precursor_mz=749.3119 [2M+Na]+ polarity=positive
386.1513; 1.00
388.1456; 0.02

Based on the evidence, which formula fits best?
C18H25N3O3S
MS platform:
Bruker timsTOF Pro 2
Energy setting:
20 eV
Collision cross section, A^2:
265.9
